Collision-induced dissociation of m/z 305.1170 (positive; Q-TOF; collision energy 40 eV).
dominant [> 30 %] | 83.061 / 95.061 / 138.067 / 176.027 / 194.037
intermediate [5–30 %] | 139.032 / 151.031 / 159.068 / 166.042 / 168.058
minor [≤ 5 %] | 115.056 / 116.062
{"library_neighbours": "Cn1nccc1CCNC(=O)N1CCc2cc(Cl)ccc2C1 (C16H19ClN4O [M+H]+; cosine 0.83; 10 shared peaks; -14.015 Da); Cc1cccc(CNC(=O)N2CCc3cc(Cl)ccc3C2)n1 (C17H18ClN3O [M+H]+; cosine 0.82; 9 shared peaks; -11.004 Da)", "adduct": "[M+H]+", "formula": "C15H17ClN4O", "smiles": "Cc1n[nH]cc1CNC(=O)N1CCc2cc(Cl)ccc2C1"}
